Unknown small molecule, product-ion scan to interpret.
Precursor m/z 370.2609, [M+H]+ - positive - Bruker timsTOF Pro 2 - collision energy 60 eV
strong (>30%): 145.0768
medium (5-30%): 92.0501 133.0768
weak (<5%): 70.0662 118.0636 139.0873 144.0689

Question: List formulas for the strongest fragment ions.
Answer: 145.0768 C9H9N2+; 133.0768 C8H9N2+; 92.0501 C6H6N+
Question: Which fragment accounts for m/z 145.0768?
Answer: C9H9N2+
Question: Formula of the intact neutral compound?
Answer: C21H31N5O
Question: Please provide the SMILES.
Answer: Cc1ccn2c(CN3CCC(NC(=O)NC4CCCCC4)CC3)cnc2c1
